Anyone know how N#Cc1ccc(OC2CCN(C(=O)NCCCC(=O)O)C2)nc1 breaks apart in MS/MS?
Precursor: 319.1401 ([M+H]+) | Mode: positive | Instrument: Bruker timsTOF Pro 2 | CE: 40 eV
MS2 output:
(216.0770 76%) [C11H10N3O2+]
(173.0713 51%) [C10H9N2O+]
(121.0402 73%) [C6H5N2O+]
(103.0295 22%) [C6H3N2+]
(96.0448 51%) [C5H6NO+]
(86.0602 22%) [C4H8NO+]
(78.0339 19%) [C5H4N+]
(70.0651 100%) [C4H8N+]
